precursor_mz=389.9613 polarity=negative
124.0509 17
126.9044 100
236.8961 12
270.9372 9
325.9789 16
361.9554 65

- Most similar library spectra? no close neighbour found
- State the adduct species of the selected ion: [M-H]-
- Formula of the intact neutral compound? C11H11ClIN5O
- Parent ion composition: C11H10ClIN5O-
- SMILES: CCCn1nnc(NC(=O)c2cc(I)ccc2Cl)n1
- Instrument: Orbitrap ID-X
- CE: 15% (normalized)
